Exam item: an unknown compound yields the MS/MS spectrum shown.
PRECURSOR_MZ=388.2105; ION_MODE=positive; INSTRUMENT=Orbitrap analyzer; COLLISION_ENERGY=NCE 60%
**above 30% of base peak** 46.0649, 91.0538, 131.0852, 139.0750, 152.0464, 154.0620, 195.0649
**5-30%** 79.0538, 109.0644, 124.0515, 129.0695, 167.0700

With [M+H]+ as the ion type, we get M = 388.2105 - 1.0073 = 387.2032.
Mass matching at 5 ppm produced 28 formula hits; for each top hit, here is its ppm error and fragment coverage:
C15H26FN7O4 +0.5 ppm, 100%
C16H30N5O4P -0.8 ppm, 100%
C17H30ClN5O3 -1.3 ppm, 97%
C20H31F2NO2S -2.9 ppm, 100%
C22H29NO5 -3.5 ppm, 100%
Rather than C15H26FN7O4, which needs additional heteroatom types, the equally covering C22H29NO5 is selected (-3.5 ppm, RDBE 9).
Main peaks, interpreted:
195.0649 C10H11O4+, loss of C12H19NO
167.0700 C9H11O3+, loss of C13H19NO2
154.0620 C8H10O3+, loss of C14H20NO2
152.0464 C8H8O3+, loss of C14H22NO2
139.0750 C8H11O2+, loss of C14H19NO3
131.0852 C10H11+, loss of C12H19NO5
124.0515 C7H8O2+, loss of C15H22NO3
91.0538 C7H7+, loss of C15H23NO5
46.0649 C2H8N+, loss of C20H22O5
Solution: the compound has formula C22H29NO5 and SMILES c1cccc(C(CC)(COC(=O)c2cc(OC)c(OC)c(OC)c2)N(C)C)c1.
What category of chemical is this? Benzenoids > Benzene and substituted derivatives > Benzoic acids and derivatives
